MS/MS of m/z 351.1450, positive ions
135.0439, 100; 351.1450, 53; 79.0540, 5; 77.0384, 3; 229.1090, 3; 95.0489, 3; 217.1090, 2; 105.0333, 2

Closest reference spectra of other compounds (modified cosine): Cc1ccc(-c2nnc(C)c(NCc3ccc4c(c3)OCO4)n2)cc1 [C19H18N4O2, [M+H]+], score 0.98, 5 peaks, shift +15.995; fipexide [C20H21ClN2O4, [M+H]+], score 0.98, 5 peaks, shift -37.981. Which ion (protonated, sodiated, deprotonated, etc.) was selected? [M+H]+. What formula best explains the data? C19H18N4O3. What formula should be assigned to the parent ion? C19H19N4O3+. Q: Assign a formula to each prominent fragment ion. 135.0439 C8H7O2+; 79.0540 C6H7+. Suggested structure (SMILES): COc1cccc(-c2cc(NCc3ccc4c(c3)OCO4)nc(N)n2)c1. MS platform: Orbitrap ID-X. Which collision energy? merged NCE 20/45/60.
